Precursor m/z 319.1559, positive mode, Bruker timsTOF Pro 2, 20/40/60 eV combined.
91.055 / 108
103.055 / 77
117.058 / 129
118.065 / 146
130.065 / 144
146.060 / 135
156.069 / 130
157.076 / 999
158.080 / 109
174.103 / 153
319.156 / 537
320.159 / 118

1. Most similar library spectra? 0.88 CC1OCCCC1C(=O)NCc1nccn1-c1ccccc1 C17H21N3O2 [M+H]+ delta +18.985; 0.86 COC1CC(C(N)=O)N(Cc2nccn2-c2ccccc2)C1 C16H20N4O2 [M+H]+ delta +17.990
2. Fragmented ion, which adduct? [M+H]+
3. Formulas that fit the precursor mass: C19H18N4O (+1.8 ppm), C15H23FO6 (+2.4 ppm), C13H25F3O3S (+3.1 ppm), C9H24F2N6S2 (+4.5 ppm), C13H23ClN4O3 (+8.7 ppm); 39 CHNOPSFCl formulas within 10 ppm
4. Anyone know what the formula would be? C19H18N4O
5. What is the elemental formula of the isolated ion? C19H19N4O+
6. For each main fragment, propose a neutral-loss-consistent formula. 174.103 C10H12N3+, 157.076 C10H9N2+, 156.069 C10H8N2+, 146.060 C9H8NO+, 130.065 C9H8N+, 118.065 C8H8N+, 117.058 C8H7N+, 91.055 C7H7+
7. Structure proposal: O=C(NCc1nccn1-c1ccccc1)C1CC1c1cccnc1
